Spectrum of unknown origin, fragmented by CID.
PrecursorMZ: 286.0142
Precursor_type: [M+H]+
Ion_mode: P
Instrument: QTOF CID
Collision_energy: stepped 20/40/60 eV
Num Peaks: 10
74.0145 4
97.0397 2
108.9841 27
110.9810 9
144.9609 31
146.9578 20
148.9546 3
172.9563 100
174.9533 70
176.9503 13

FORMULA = C11H9Cl2N3O2
SMILES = CC(NC(=O)c1c(Cl)cccc1Cl)c1ncon1
